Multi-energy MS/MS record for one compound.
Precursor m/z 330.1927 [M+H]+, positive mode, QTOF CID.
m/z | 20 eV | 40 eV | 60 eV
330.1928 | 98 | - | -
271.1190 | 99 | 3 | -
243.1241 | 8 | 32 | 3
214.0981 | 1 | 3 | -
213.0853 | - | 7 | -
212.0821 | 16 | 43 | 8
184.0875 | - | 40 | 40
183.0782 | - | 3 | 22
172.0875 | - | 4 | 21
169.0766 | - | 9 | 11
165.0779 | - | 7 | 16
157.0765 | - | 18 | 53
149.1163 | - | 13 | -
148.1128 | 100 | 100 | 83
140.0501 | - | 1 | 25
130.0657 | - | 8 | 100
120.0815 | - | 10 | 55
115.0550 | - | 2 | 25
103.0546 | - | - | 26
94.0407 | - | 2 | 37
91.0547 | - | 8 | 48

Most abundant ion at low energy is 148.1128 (C10H14N+); at high energy it is 130.0657 (C9H8N+).
Which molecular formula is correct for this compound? C17H23N5O2
Enter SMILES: CCN(C)C(C(=O)Nc1cnn(CC(=O)NC)c1)c1ccccc1
